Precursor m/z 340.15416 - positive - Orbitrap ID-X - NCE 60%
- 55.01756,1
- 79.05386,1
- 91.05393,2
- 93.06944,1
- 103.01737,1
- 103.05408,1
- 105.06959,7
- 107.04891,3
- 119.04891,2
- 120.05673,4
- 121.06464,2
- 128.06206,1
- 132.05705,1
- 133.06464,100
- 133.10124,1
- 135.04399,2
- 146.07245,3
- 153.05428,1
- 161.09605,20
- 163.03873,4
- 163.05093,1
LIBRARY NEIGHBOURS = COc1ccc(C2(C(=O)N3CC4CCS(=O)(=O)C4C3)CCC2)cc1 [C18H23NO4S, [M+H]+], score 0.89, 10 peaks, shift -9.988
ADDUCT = [M+H]+
NEUTRAL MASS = 339.1471
FORMULA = C20H21NO4
PRECURSOR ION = C20H22NO4+
DIAGNOSTIC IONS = 107.04891 = hydroxybenzyl, 91.05393 = benzyl/tropylium
GROUPS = ester; amide; methoxy; benzene ring
SMILES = COC(=O)c1ccc(C(=O)NC(C)Cc2ccc3c(c2)CCO3)cc1
